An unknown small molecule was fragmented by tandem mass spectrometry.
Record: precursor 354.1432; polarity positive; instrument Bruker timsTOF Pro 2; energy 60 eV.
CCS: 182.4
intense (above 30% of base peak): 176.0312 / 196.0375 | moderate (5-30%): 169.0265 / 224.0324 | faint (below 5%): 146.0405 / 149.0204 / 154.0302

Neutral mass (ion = [M+H]+): 354.1432 - 1.0073 = 353.1359 Da.
68 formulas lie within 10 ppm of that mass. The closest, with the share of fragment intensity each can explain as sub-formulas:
C12H16FN9O3 -0.3 ppm, 100%
C17H18F3N3O2 +2.3 ppm, 100%
C15H15N9O2 +3.0 ppm, 100%
C17H21F2N3OS -4.0 ppm, 100%
Coverage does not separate C17H18F3N3O2 from C15H15N9O2; the formula is C17H18F3N3O2 (+2.3 ppm, RDBE 9).
Fragment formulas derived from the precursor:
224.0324 C11H5F3NO+, loss of C6H14N2O
196.0375 C10H5F3N+, loss of C7H14N2O2
176.0312 C10H4F2N+, loss of C7H15FN2O2
Substructures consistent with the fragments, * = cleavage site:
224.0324 *C(=O)c1cnc2ccccc2c1C(F)(F)F
196.0375 *c1cnc2ccccc2c1C(F)(F)F
Pretty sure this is O=C(c1cnc2ccccc2c1C(F)(F)F)N1CCN(CCO)CC1 - formula checks out as C17H18F3N3O2.
Caveat: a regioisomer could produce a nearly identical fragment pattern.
